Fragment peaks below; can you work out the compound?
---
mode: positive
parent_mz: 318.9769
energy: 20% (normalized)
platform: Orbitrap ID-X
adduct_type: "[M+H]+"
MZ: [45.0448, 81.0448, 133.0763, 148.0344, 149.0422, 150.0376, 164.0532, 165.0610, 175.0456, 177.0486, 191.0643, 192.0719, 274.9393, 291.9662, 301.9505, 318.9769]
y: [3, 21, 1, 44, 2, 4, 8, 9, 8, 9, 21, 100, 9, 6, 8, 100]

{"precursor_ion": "C10H12IN2S+", "fragments": "192.0719 C10H12N2S+; 148.0344 C9H8S+; 81.0448 C4H5N2+", "neutral_losses": "I (an iodine radical) to 192.0719", "formula": "C10H11IN2S", "rdbe": "6", "groups": "thiophene", "smiles": "Cc1sc(C)c(C2C=CNC=N2)c1I"}
